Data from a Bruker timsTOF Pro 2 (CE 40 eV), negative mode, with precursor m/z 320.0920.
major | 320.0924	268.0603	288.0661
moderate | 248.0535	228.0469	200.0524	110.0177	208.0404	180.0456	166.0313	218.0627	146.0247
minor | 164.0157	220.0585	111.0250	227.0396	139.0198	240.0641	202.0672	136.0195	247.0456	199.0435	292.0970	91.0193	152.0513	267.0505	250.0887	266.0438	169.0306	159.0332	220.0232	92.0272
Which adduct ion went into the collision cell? [M-H]-
Formula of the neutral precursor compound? C14H15F4NO3
Translate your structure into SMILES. COC1(C(F)(F)F)CCCN(C(=O)c2cccc(O)c2F)C1
